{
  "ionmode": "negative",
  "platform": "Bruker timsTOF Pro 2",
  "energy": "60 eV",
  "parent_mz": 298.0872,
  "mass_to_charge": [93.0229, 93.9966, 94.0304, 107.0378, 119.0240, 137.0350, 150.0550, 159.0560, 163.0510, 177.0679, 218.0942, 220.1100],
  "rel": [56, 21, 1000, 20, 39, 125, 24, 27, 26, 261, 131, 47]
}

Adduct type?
[M-H]-
Computed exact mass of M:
299.0940
Possible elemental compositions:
C11H15FN5O2P (-0.9 ppm), C12H17N3O4S (+1.7 ppm), C10H19F2N3OS2 (+2.4 ppm), C15H16F3NS (-3.6 ppm), C9H19Cl2N5O2 (+9.7 ppm); 44 CHNOPSFCl formulas within 10 ppm
Molecular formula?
C12H17N3O4S
Write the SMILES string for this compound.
CS(=O)(=O)N1CCC(CNC(=O)c2ncccc2O)C1
Assigned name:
3-hydroxy-N-[(1-methanesulfonylpyrrolidin-3-yl)methyl]pyridine-2-carboxamide
